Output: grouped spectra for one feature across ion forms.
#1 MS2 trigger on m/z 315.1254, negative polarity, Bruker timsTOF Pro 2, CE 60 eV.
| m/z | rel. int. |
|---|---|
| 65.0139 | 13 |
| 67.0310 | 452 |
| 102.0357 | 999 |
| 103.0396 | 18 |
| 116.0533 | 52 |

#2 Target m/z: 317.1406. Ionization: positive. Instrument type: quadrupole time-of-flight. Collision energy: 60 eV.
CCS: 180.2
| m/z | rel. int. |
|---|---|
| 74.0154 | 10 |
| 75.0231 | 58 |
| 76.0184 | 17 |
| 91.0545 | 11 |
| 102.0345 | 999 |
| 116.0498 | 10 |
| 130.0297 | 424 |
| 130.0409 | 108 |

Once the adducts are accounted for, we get 316.1327 from 315.1254 as [M-H]-; 316.1333 from 317.1406 as [M+H]+.
Molecular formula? C19H16N4O. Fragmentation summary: from the [M+H]+ precursor, 130.0297 C8H4NO+, 102.0345 C7H4N+, 75.0231 C6H3+. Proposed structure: N#Cc1ccc(C(=O)NCc2ccc(Cn3cccn3)cc2)cc1.
